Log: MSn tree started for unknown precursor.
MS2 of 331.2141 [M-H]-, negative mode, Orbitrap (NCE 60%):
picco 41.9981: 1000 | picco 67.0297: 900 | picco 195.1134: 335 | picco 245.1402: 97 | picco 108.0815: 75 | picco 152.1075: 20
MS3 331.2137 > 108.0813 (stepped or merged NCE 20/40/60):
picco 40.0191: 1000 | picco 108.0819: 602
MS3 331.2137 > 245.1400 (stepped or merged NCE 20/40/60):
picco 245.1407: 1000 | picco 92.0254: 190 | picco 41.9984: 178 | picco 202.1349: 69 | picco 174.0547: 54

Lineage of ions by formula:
C18H27N4O2- -(C11H17N3O2)-> C7H10N-
C18H27N4O2- -(C5H10O)-> C13H17N4O-
1. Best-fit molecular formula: C18H28N4O2
2. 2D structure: c1(C(=O)NC2(C(N)=O)CCC(C)(C)CC2)ccnn1C1CCCC1
